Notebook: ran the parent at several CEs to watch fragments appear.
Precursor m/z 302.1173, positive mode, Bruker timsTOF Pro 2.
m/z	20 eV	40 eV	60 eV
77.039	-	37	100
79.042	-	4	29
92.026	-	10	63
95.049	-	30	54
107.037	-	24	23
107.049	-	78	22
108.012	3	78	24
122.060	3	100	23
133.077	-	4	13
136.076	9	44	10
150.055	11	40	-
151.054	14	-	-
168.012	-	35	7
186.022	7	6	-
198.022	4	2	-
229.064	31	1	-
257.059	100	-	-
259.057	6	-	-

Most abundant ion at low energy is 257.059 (C10H13N2O4S+); at high energy it is 77.039 (C6H5+).
Q: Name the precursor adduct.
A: [M+H]+
Q: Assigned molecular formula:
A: C12H19N3O4S
Q: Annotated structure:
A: COc1cccc(NC(=O)CN(C)S(=O)(=O)N(C)C)c1
